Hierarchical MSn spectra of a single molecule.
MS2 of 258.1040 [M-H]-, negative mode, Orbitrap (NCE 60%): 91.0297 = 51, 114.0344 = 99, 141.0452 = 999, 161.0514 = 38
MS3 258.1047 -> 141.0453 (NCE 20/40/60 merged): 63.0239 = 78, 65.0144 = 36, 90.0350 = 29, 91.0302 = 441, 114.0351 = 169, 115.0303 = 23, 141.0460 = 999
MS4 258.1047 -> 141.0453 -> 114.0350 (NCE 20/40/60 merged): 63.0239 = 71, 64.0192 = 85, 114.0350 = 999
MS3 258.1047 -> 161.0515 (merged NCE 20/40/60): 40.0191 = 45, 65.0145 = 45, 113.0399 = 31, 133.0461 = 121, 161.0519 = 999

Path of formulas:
C14H13FN3O- -(C5H8FNO)-> C9H5N2- -(CHN)-> C8H4N-
C14H13FN3O- -(C5H7NO)-> C9H6FN2-
1. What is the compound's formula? C14H14FN3O
2. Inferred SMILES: n1ccc(-c2ccc(F)c(C(=O)NCC3CC3)c2)[nH]1
